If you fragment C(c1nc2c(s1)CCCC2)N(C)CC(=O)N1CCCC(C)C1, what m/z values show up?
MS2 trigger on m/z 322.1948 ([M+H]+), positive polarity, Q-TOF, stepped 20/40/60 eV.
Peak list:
MZ                   RelativeIntensity
-----------------------------------------
111.027              6
112.113              8
152.054              100
171.150              9
183.150              5
195.096              30
223.091              10
322.196              48
